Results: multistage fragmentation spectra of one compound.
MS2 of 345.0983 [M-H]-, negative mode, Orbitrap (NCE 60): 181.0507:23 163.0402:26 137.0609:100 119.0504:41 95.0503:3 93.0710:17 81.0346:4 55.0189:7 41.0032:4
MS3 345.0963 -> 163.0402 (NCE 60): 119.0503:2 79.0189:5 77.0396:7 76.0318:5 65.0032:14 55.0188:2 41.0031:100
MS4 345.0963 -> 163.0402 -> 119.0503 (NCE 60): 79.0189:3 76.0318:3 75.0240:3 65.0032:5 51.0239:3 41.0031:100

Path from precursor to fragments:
C18H17O7- -(C9H10O4)-> C9H7O3- -(CO2)-> C8H7O-
1. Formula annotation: C18H18O7
2. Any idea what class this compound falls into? Phenylpropanoids and polyketides > Depsides and depsidones
3. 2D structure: Cc1cc(C(=O)Oc2c(C)cc(C(=O)O)c(O)c2C)c(O)c(C)c1O
4. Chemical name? 4-(2,4-dihydroxy-3,5-dimethylbenzoyl)oxy-2-hydroxy-3,5-dimethylbenzoic acid
